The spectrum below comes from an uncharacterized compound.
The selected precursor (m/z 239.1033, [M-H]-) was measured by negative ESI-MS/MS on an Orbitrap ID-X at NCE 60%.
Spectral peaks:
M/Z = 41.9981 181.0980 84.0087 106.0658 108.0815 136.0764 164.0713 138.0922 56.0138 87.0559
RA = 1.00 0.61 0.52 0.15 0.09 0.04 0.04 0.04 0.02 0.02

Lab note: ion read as [M-H]-, so M = 239.1033 + 1.0073 = 240.1106 Da.
Considering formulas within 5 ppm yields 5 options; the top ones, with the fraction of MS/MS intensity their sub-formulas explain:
C9H18F2N2OS -0.9 ppm, 46%
C6H17ClN6O2 +1.8 ppm, 67%
C11H16N2O4 -1.8 ppm, 100%
C12H17FN2S +3.9 ppm, 9%
Annotation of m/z 106.0658 as C7H8N- requires C11H16N2O4; C6H17ClN6O2 cannot supply it.
In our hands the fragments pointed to C11H16N2O4: -1.8 ppm, RDBE 5.
Peak-by-peak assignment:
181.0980 C9H13N2O2-, loss of C2H2O2
164.0713 C9H10NO2-, loss of glycine (C2H5NO2)
136.0764 C8H10NO-, loss of C3H5NO3
108.0815 C7H10N-, loss of C4H5NO4
106.0658 C7H8N-, loss of C4H7NO4
84.0087 C3H2NO2-, loss of C8H13NO2
41.9981 CNO-, loss of C10H15NO3; cyanate
Annotation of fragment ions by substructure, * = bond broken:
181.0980 *N1C(=O)N(C)C2(CCCCC2)C1=O
164.0713 *C(=O)N(C)C1(C(*)=O)CCCCC1
108.0815 *N(C)C1(*)CCCCC1
The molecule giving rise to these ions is CN1C(=O)N(CC(=O)O)C(=O)C12CCCCC2 (C11H16N2O4).
